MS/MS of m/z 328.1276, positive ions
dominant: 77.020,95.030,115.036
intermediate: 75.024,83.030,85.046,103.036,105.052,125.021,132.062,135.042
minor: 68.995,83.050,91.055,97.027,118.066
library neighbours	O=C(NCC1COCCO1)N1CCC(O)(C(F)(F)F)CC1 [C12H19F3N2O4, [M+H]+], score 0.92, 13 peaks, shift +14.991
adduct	[M+H]+
formula	C15H16F3N3O2
smiles	Cc1ccc(-c2noc(N3CCC(O)(C(F)(F)F)CC3)n2)cc1
instrument	Bruker timsTOF Pro 2
collision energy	60 eV
ccs	175.2
